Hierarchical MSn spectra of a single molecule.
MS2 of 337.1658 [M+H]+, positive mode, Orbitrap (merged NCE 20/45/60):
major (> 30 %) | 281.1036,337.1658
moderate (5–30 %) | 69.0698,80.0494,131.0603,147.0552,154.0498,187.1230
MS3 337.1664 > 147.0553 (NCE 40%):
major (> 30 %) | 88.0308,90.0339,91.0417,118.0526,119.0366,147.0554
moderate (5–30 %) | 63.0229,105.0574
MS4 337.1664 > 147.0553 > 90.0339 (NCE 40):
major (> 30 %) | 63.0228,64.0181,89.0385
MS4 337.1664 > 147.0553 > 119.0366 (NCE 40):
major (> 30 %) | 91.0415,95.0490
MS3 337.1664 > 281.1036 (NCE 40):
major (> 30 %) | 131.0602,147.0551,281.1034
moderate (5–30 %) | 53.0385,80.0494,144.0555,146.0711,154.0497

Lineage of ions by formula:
C19H21N4O2+ -(C11H14N2O)-> C8H7N2O+ -(C2H3NO)-> C6H4N+
C19H21N4O2+ -(C11H14N2O)-> C8H7N2O+ -(CH2N)-> C7H5NO+
C19H21N4O2+ -(C4H8)-> C15H13N4O2+
Suggest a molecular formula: C19H20N4O2. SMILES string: c1cc(N2CCCCC2)ccc1-c1noc(-c2cc(C3CC3)on2)n1.
